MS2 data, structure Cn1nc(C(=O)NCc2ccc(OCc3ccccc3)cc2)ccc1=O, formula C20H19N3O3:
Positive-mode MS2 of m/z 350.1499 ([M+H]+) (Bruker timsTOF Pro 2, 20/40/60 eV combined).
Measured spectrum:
intense, above 30% of base peak: 91.055 [C7H7+]
moderate, 5-30%: 122.060 [C7H8NO+] / 166.061 [C7H8N3O2+] / 197.096 [C14H13O+] / 244.110 [C13H14N3O2+] / 350.151 [C20H20N3O3+]
faint, below 5%: 77.039 [C6H5+] / 95.049 [C6H7O+]
CCS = 280.6
